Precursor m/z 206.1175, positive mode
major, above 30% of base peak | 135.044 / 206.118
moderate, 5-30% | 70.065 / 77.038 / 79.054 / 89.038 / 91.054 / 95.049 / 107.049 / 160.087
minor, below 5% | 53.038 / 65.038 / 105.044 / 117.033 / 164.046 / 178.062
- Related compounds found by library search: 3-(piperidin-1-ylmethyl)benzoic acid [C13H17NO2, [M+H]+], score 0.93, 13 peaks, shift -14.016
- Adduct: [M+H]+
- neutral_monoisotopic_mass: 205.1103
- Formulas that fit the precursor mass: C12H15NO2 (-0.3 ppm), C5H15N7S (-3.6 ppm), C7H16ClN5 (+3.9 ppm)
- Formula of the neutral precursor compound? C12H15NO2
- Tentative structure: OC(=O)c1cccc(CN2CCCC2)c1
- State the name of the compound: 3-(pyrrolidin-1-ylmethyl)benzoic acid
- MS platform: Orbitrap ID-X
- Energy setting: NCE 20/30/60 merged
